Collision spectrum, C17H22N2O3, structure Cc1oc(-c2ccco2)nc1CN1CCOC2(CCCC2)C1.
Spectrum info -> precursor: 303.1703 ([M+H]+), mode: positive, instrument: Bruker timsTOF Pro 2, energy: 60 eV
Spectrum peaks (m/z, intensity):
strong (>30%): 94.0288
medium (5-30%): 162.0552 69.0334
CCS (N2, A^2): 172.2
